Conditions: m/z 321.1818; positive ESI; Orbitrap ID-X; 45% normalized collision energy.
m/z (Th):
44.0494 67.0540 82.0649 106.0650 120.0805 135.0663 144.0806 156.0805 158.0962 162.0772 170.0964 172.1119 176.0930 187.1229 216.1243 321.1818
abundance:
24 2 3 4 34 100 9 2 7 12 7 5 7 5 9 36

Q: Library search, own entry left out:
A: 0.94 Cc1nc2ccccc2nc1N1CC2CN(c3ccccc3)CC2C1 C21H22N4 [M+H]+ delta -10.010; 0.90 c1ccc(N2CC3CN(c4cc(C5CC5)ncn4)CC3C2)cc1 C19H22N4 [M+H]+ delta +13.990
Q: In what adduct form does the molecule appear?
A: [M+H]+
Q: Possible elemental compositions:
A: C10H24N8O2S (+0.7 ppm), C18H20N6 (-1.3 ppm), C17H30ClFS (+1.4 ppm); 12 CHNOPSFCl formulas within 5 ppm
Q: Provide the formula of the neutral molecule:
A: C18H20N6
Q: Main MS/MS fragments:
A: 135.0663 C6H7N4+, 120.0805 C8H10N+, 44.0494 C2H6N+
Q: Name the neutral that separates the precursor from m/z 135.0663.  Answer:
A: C12H14N2
Q: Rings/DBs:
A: 12
Q: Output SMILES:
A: Cn1ncc2c(N3CC4CN(c5ccccc5)CC4C3)ncnc21
